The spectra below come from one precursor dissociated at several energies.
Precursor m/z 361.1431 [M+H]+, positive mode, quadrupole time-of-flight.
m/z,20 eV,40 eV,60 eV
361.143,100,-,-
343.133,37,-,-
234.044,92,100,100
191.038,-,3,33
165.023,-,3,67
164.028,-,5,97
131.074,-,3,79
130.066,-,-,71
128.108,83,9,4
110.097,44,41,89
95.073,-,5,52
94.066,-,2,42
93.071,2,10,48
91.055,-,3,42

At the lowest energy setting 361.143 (C18H22ClN4O2+) is the base peak; at the highest, 234.044 (C11H9ClN3O+) is.
formula: C18H21ClN4O2
smiles: Cc1cc(NC(=O)NC23CC2COC3(C)C)nn1-c1cccc(Cl)c1
